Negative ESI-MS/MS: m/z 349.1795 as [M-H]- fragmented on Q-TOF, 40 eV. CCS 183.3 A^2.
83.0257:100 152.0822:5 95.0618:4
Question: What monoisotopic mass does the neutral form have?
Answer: 350.1867
Question: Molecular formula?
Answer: C16H23FN6O2
Question: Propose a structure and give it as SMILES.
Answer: C1C(F)CC(CN(C)C(=O)c2cc(CC)n[nH]2)N1Cc1noc(C)n1
